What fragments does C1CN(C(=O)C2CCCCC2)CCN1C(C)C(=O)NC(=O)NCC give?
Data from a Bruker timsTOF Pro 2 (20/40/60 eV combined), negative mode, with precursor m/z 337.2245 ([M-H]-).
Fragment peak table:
{(337.2239 : 933)(C17H29N4O3-) (266.1860 : 999)(C14H24N3O2-) (195.1488 : 70)(C11H19N2O-) (156.1149 : 73)(C7H14N3O-) (126.0913 : 102)(C7H12NO-) (96.0443 : 62)(C5H6NO-)}
